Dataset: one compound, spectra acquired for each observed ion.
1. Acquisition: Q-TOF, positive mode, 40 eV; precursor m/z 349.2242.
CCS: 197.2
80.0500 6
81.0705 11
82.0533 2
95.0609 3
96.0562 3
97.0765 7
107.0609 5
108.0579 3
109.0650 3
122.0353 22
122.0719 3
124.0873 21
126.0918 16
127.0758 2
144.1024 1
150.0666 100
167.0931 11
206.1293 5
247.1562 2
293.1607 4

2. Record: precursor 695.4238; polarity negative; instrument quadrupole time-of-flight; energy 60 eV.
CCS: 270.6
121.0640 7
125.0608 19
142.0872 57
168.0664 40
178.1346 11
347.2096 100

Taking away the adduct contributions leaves 348.2169 from 349.2242 as [M+H]+, 348.2155 from 695.4238 as [2M-H]-.
- Which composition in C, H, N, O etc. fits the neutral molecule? C18H28N4O3
- Fragment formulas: from the [2M-H]- precursor, 347.2096 C18H27N4O3-; 178.1346 C10H16N3-; 168.0664 C8H10NO3-; 142.0872 C7H12NO2-; 125.0608 C7H9O2-
- Can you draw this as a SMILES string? CCC(C)n1ncc(NC(=O)NC2CCC(C(=O)O)CC2)c1C1CC1
